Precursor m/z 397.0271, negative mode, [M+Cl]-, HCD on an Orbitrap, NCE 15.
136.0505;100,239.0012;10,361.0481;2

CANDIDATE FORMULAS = C22H12F2OS (0.0 ppm), C16H20ClFO2S2 (-0.1 ppm), C16H12ClFN4O3 (-1.4 ppm); 77 CHNOPSFCl formulas within 5 ppm
FORMULA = C16H12ClFN4O3
CLASS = Phenylpyrrolidines
SMILES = O=C(NNC1CC(=O)N(c2ccc(F)c(Cl)c2)C1=O)c1ccncc1
